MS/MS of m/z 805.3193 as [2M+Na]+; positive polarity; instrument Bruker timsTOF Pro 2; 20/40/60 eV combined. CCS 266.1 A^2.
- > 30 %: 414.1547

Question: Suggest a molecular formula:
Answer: C21H21N5O3
Question: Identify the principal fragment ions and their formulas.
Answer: 414.1547 C21H21N5NaO3+
